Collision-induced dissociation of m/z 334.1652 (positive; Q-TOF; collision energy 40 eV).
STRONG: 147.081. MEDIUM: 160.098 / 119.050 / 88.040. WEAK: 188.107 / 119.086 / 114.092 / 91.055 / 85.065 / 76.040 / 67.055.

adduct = [M+H]+
formula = C18H23NO5
smiles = c1cc2c(cc1CC(=O)N(CC(=O)O)C1CCOCC1)CCCO2
